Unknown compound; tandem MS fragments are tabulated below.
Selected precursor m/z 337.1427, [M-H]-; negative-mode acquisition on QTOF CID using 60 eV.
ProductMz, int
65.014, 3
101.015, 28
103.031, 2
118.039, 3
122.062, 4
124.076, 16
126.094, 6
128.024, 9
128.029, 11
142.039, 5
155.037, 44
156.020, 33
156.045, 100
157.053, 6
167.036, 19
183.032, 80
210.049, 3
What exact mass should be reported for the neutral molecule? 338.1491
Which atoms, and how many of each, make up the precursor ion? C17H17N6O2-
Annotated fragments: 183.032 C9H3N4O-; 155.037 C8H3N4-; 101.015 C6HN2-
m/z 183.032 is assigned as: C9H3N4O-
Identify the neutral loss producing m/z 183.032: C8H14N2O
Which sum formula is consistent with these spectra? C17H18N6O2
Total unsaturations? 12
Which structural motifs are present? alcohol, nitrile, urea, pyridine, pyrrolidine, pyrazole
Compound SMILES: N#Cc1cccnc1-n1cc(NC(=O)N2CCC3CCC(O)C32)cn1
